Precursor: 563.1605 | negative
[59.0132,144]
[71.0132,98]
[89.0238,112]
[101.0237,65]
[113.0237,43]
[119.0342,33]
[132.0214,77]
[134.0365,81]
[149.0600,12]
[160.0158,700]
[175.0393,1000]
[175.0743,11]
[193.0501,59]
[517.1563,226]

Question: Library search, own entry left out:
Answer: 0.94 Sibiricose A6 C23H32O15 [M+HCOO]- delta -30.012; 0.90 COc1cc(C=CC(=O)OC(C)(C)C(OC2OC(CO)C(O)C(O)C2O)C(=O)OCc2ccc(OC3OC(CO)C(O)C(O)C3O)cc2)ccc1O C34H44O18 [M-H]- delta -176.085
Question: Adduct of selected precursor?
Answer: [M+HCOO]-
Question: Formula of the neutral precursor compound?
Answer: C22H30O14
Question: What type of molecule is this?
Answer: Cinnamic acids and derivatives / Hydroxycinnamic acids and derivatives
Question: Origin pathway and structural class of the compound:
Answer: Shikimates and Phenylpropanoids > Phenylpropanoids (C6-C3)
Question: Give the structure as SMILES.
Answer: C1(OC(=O)C=Cc2ccc(O)c(OC)c2)C(O)C(CO)OC1(CO)OC1OC(CO)C(O)C(O)C1O
Question: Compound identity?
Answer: Sibiricose A5
Question: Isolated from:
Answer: Polygala tenuifolia, Polygala sibirica, Polygala arillata
Question: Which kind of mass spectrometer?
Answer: Orbitrap ID-X, MSn scans merged into one pseudo-MS2
Question: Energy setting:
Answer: NCE 15/20/40/60 merged
